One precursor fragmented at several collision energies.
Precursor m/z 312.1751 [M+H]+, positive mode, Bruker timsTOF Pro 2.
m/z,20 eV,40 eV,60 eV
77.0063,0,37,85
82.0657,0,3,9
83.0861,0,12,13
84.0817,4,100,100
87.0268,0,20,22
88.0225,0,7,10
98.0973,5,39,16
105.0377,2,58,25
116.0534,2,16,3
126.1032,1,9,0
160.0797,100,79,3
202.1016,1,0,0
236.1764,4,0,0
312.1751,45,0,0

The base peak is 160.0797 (C7H14NOS+) when the collision energy is low and 84.0817 (C5H10N+) when it is high.
Question: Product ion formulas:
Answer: 160.0797 C7H14NOS+, 116.0534 C5H10NS+, 105.0377 C4H9OS+, 98.0973 C6H12N+, 87.0268 C4H7S+, 84.0817 C5H10N+, 83.0861 C6H11+, 77.0063 C2H5OS+
Question: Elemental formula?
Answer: C15H25N3O2S
Question: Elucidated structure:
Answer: CC1(C)CN(Cc2noc(C3CCCCC3)n2)CCS1=O
